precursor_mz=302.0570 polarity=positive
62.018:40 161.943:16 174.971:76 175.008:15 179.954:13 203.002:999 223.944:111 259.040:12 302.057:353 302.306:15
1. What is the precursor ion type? [M+H]+
2. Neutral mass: 301.0497
3. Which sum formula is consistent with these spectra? C11H13Cl2N5O
4. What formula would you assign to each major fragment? 203.002 C9H9Cl2O+, 174.971 C7H5Cl2O+
5. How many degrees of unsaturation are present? 7
6. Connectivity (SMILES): Cn1nnnc1NCc1cc(Cl)cc(Cl)c1OCC
7. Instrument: Orbitrap ID-X
8. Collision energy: NCE 20
